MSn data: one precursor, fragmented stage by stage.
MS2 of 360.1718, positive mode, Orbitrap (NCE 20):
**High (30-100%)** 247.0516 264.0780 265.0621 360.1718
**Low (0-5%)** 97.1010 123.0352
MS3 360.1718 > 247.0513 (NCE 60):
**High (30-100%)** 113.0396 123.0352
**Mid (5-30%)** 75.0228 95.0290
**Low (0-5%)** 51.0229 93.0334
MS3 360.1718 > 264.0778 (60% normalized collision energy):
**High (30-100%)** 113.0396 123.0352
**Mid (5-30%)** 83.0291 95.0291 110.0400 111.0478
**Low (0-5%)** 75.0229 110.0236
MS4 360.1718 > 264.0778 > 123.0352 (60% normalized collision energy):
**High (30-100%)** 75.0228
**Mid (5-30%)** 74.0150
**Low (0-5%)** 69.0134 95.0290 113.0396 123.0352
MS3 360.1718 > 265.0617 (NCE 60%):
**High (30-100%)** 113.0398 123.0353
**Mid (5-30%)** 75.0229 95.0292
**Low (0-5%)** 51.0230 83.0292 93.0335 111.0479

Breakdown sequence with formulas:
C19H23FN3O3+ -(C7H15N)-> C12H8FN2O3+
C19H23FN3O3+ -(C7H12)-> C12H11FN3O3+
C19H23FN3O3+ -(C4H14FN)-> C15H9N2O3+
So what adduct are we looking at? [M+H]+
Assigned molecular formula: C19H22FN3O3
Predicted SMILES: COc1cc(=O)n(-c2ccc(F)cc2)nc1C(=O)NC1CCCCCC1
